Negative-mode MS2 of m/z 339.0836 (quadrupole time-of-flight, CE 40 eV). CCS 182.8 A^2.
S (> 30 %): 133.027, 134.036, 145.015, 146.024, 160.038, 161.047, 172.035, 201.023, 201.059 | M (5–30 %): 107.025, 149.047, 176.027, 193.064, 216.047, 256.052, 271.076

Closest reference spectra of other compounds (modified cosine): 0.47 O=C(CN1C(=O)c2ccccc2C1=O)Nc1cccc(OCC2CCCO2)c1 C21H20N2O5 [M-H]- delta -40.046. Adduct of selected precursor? [M-H]-. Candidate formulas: C15H15ClF2N4O (+1.9 ppm), C9H16F4N2O7 (+4.4 ppm), C18H13F5O (+6.5 ppm), C17H18ClFO4 (+9.1 ppm); 96 CHNOPSFCl formulas within 10 ppm. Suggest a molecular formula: C15H15ClF2N4O. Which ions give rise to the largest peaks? 161.047 C7H5N4O-; 160.038 C7H4N4O-; 146.024 C6H2N4O-. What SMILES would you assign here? Cn1ncc(NC(=O)N2CC(c3ccc(Cl)cc3)C2)c1C(F)F.
